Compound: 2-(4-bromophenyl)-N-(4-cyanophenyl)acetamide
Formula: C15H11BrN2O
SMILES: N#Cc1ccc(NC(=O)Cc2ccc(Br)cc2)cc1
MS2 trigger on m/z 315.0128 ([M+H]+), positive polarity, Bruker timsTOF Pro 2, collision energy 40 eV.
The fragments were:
90.046:69 "C7H6+", 92.050:142 "C6H6N+", 102.032:26 "C7H4N+", 117.045:23 "C7H5N2+", 118.051:26 "C7H6N2+", 119.060:638 "C7H7N2+", 168.965:1000 "C7H6Br+", 218.085:29 "C15H10N2+"
